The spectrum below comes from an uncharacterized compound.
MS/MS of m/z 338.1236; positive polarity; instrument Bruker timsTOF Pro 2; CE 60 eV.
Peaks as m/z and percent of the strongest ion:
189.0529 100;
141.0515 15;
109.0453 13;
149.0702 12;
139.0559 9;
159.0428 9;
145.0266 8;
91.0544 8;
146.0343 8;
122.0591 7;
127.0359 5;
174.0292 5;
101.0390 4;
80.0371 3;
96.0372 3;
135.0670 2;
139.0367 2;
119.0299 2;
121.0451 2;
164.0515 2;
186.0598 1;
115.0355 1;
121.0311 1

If [M+H]+ is correct, the neutral compound is 338.1236 - 1.0073 = 337.1163 Da.
Of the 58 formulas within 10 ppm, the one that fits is C15H14F3N5O (+3.8 ppm, RDBE 10).
Interpretation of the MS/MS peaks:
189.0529 C9H8F3O+, loss of C6H7N5
159.0428 C8H6F3+, loss of C7H9N5O
145.0266 C7H4F3+, loss of C8H11N5O
141.0515 C8H7F2+, loss of C7H8FN5O
139.0559 C8H8FO+, loss of C7H7F2N5
127.0359 C7H5F2+, loss of C8H10FN5O
101.0390 C8H5+, loss of C7H10F3N5O
91.0544 C7H7+, loss of C8H8F3N5O; benzyl/tropylium
Fragment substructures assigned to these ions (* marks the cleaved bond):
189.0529 *Cc1ccc(OC)cc1C(F)(F)F
159.0428 *Cc1ccc(*)cc1C(F)(F)F
145.0266 *c1ccc(*)c(C(F)(F)F)c1
Assigned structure COc1ccc(CNc2ccc3nc(C)nn3n2)c(C(F)(F)F)c1; molecular formula C15H14F3N5O.
